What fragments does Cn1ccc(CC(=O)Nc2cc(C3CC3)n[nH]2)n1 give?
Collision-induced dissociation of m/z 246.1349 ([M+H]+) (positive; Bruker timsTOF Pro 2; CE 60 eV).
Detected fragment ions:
peak_mz,RA
95.061,100
96.058,20
83.049,12
124.088,9
80.050,8
107.061,3
68.050,3
84.056,3
82.053,3
